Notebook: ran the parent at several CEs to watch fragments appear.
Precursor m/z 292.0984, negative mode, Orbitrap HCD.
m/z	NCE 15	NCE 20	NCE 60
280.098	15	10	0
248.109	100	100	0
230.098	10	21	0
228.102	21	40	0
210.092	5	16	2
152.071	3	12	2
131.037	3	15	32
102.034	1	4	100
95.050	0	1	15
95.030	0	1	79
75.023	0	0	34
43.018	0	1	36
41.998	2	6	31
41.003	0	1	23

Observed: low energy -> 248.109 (C14H15FNO2-) base peak; high energy -> 102.034 (C7H4N-) base peak.
1. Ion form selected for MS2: [M-H]-
2. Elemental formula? C15H16FNO4
3. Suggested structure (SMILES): O=C(O)C(NC(=O)C1CC2CCC1O2)c1ccccc1F
